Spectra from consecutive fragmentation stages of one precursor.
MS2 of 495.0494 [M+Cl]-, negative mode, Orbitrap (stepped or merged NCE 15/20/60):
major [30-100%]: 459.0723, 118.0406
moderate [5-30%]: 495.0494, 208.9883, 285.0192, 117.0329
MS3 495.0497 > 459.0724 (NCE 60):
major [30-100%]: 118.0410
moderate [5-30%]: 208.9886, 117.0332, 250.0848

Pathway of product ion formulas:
C21H15ClF3N4O3S- -(ClH)-> C21H14F3N4O3S-
- What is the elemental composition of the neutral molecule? C21H15F3N4O3S
- Class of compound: Trifluoromethylbenzenes
- Propose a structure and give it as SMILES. O=S(=O)(c1ccc(CNC(=O)c2cnc3[nH]ncc3c2)cc1)c1cccc(C(F)(F)F)c1
